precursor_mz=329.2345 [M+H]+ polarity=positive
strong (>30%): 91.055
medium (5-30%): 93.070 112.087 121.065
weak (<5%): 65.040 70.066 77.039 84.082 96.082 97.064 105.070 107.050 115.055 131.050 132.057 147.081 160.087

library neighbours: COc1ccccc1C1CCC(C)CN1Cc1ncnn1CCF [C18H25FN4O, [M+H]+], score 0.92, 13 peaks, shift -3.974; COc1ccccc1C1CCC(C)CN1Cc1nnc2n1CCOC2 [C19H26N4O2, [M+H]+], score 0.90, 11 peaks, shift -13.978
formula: C19H28N4O
fragments: 121.065 C8H9O+; 112.087 C5H10N3+; 93.070 C7H9+; 91.055 C7H7+
diagnostic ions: 91.055 = benzyl/tropylium; 77.039 = phenyl
name: 1-[(5-ethyl-4-methyl-4H-1,2,4-triazol-3-yl)methyl]-2-(2-methoxyphenyl)-5-methylpiperidine
smiles: CCc1nnc(CN2CC(C)CCC2c2ccccc2OC)n1C
instrument: Bruker timsTOF Pro 2
collision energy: 60 eV
ccs: 178.8
